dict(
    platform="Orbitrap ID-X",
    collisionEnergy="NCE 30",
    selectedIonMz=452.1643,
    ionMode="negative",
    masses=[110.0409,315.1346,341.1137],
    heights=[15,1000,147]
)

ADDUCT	[M-H]-
CANDIDATE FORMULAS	C25H20FN7O (+0.5 ppm), C22H21F2N7O2 (-2.0 ppm), C19H22F3N7O3 (-4.5 ppm); 110 CHNOPSFCl formulas within 5 ppm
FORMULA	C25H20FN7O
GROUPS	aniline nitrogen, urea, benzene ring, pyrazole, pyrimidine, aryl fluoride
SMILES	Cn1cc(-c2ccc3c(Nc4cccc(NC(=O)Nc5cccc(F)c5)c4)ncnc3c2)cn1
NAME	SP-96
